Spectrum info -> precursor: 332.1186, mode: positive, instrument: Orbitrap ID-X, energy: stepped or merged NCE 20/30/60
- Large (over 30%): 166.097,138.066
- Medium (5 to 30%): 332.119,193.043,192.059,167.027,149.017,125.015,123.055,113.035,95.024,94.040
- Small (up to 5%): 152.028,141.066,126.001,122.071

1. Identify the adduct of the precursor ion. [M+H]+
2. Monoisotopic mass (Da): 331.1103
3. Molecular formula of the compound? C15H17N5O2S
4. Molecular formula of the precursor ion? C15H18N5O2S+
5. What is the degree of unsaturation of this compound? 10
6. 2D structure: Cc1nc2sccc2c(=O)n1CCNC(=O)c1ccnn1CC
